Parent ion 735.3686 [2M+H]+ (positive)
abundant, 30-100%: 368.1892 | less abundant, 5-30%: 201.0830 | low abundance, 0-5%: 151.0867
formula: C20H22FN5O
name: 3-[1-(4-fluorophenyl)-1H,4H,5H,6H,7H-imidazo[4,5-c]pyridine-5-carbonyl]-1-methyl-5-(propan-2-yl)-1H-pyrazole
smiles: n1(-c2ccc(F)cc2)cnc2c1CCN(C(=O)c1cc(C(C)C)n(C)n1)C2
instrument: Bruker timsTOF Pro 2
collision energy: 40 eV
ccs: 271.8
